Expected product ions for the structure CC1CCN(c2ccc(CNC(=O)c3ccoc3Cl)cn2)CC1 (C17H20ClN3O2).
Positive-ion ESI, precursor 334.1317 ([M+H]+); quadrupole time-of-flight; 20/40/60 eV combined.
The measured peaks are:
above 30% of base peak	334.132 [C17H21ClN3O2+] 189.139 [C12H17N2+]
5-30%	128.975 [C5H2ClO2+] 119.061 [C7H7N2+] 264.054 [C12H11ClN3O2+] 107.061 [C6H7N2+] 133.077 332.117
below 5%	92.050 [C6H6N+] 290.069 [C14H13ClN3O2+] 106.066 127.990 [C5H3ClNO+] 177.139 [C11H17N2+] 304.085 [C15H15ClN3O2+]
Ion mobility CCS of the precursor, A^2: 184.8
